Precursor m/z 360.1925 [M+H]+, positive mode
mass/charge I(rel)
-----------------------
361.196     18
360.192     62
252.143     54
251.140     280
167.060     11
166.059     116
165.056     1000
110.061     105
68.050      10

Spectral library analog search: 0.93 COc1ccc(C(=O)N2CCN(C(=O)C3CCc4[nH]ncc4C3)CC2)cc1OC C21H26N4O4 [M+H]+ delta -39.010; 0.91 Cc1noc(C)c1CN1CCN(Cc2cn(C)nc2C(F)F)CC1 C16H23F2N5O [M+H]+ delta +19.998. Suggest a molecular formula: C19H25N3O4. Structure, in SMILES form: COc1ccc(C(=O)N2CCN(Cc3c(C)noc3C)CC2)cc1OC. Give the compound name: 1-(3,4-dimethoxybenzoyl)-4-[(3,5-dimethyl-1,2-oxazol-4-yl)methyl]piperazine. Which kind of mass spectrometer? Bruker timsTOF Pro 2. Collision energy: 20 eV. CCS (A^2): 193.6.
